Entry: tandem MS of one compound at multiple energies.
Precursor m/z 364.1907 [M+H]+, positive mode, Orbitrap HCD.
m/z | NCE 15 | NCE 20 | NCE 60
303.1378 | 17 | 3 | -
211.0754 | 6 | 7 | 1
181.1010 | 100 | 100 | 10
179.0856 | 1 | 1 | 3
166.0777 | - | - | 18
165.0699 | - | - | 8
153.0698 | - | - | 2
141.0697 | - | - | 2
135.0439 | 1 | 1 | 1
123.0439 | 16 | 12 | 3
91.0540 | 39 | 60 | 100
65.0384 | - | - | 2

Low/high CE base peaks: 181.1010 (C14H13+) / 91.0540 (C7H7+).
Q: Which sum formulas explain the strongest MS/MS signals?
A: 303.1378 C21H19O2+; 181.1010 C14H13+; 166.0777 C13H10+; 91.0540 C7H7+
Q: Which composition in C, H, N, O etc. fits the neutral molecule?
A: C23H25NO3
Q: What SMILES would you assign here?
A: OCCNCc1ccc(OCc2ccccc2)c(OCc2ccccc2)c1
